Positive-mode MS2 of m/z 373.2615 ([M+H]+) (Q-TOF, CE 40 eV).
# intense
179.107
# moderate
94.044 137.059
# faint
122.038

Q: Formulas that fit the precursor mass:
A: C19H37N2O3P (+0.1 ppm), C11H33FN10OS (-0.4 ppm), C16H35F3N4S (+2.1 ppm), C21H32N4O2 (+4.6 ppm); 23 CHNOPSFCl formulas within 10 ppm
Q: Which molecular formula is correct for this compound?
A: C21H32N4O2
Q: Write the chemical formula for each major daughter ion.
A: 179.107 C11H15O2+; 137.059 C8H9O2+; 122.038 C7H6O2+
Q: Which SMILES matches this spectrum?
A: CCCOc1cc(CN2CCCC(Cn3nc(C)nc3C)C2)ccc1OC
